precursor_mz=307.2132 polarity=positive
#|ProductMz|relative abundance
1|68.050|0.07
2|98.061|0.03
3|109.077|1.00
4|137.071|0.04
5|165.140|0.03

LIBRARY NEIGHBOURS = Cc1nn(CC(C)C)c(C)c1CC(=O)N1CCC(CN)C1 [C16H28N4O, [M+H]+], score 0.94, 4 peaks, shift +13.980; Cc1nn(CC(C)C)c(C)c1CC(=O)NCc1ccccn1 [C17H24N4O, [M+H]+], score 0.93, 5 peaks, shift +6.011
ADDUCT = [M+H]+
NEUTRAL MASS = 306.2056
FORMULA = C16H26N4O2
SMILES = Cc1nn(CC(C)C)c(C)c1CC(=O)N1CCNC(=O)CC1
INSTRUMENT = Bruker timsTOF Pro 2
COLLISION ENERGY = 60 eV
CCS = 173.5
